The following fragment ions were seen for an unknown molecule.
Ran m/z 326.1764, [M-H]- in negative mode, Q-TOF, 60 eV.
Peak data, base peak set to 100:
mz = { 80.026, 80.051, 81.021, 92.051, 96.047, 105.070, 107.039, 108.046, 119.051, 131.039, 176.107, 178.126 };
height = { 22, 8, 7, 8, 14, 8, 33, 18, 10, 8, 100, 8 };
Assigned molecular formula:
C20H25NO3
Any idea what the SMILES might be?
CC(c1ccccc1)C1CCCCCN1Cc1cc(C(=O)O)co1
